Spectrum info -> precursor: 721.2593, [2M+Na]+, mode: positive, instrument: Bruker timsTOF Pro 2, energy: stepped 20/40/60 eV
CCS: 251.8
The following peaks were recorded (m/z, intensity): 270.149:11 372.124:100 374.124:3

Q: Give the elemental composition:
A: C18H23NO4S
